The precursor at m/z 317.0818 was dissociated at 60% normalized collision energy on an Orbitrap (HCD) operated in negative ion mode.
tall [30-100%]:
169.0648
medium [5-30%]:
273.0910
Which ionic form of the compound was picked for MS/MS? [M-H]-
Neutral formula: C20H14O4
Key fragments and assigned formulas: 273.0910 C19H13O2-
Ring/double-bond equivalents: 14
Molecule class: Benzenoids > Benzene and substituted derivatives > Benzophenones
Structure, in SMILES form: c1ccccc1-c1cc(C(=O)c2ccccc2C(=O)O)ccc1O
Molecule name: Fendizoic acid
